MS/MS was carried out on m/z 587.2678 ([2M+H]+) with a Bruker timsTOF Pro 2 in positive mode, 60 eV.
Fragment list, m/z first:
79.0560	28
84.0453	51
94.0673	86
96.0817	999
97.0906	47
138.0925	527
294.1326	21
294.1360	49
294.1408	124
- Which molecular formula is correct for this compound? C13H19N5OS
- Best-matching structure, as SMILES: n1nc(SCc2ncc(C(C)(C)C)o2)n(C2CC2)c1N
- Name: 5-{[(5-tert-butyl-1,3-oxazol-2-yl)methyl]sulfanyl}-4-cyclopropyl-4H-1,2,4-triazol-3-amine
